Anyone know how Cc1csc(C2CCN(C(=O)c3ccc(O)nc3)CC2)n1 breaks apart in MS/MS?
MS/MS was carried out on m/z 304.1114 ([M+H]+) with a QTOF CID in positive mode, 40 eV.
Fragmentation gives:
94.030	15	C5H4NO+
100.022	2	C4H6NS+
122.024	100	C6H4NO2+
166.069	13	C9H12NS+
181.080	7	C9H13N2S+
183.096	33	C9H15N2S+
Ion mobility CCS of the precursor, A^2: 167.4
